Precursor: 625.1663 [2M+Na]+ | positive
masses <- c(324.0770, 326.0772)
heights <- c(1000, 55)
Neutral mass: 301.0881. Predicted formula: C14H17ClFNO3. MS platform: Bruker timsTOF Pro 2. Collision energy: 40 eV. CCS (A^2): 225.6.
